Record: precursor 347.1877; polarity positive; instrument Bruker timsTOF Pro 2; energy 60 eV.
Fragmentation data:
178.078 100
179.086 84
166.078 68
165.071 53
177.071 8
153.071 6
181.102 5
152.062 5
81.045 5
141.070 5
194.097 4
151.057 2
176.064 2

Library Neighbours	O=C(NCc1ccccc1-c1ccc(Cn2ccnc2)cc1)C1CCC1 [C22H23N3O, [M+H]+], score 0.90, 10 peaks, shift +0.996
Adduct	[M+H]+
Formula	C21H22N4O
Fragments	179.086 C14H11+; 178.078 C14H10+; 177.071 C14H9+; 166.078 C13H10+; 165.071 C13H9+
Groups	urea, benzene ring, imidazole
Smiles	O=C(NCc1ccccc1-c1ccc(Cn2ccnc2)cc1)N1CCC1
